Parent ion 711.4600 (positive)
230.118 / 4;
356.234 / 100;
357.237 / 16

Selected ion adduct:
[2M+H]+
Formula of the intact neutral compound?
C21H29N3O2
Proposed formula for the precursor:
C42H59N6O4+
What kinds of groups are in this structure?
amide; methoxy; tertiary amine; benzene ring; indole; pyrrolidine
Annotation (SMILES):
CCCn1c(C)c(C(=O)N2CC3CN(C)CC3C2)c2cc(OC)ccc21
Instrument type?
Bruker timsTOF Pro 2
CE:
20 eV
Collision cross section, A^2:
277.1
